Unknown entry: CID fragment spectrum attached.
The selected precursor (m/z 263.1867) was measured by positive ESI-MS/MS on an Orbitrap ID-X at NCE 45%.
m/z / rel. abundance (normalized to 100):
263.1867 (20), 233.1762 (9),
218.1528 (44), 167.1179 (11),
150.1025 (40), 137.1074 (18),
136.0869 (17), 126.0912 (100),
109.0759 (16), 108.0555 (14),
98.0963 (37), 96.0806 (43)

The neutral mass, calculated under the [M+H]+ assumption, is 263.1867 - 1.0073 = 262.1794 Da.
We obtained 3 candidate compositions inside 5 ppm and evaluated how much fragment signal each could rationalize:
C14H22N4O +0.2 ppm, 100%
C14H30S2 +2.0 ppm, 0%
C11H23FN4O2 -4.1 ppm, 52%
C14H22N4O explains the most fragment signal, so it is taken as the formula (+0.2 ppm, 6 rings plus double bonds).
Fragment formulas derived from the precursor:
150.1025 C8H12N3+, loss of C6H11NO
137.1074 C8H13N2+, loss of C6H10N2O
136.0869 C7H10N3+, loss of C7H13NO
126.0912 C7H12NO+, loss of C7H11N3
109.0759 C6H9N2+, loss of C8H14N2O
98.0963 C6H12N+, loss of C8H11N3O
96.0806 C6H10N+, loss of C8H13N3O
Name: 5-[(2S,6S)-2,6-Dimethyl-4-(oxetan-3-yl)piperazin-1-yl]pyridin-2-amine; Formula: C14H22N4O; SMILES: C1OCC1N1CC(C)N(c2ccc(N)nc2)C(C)C1
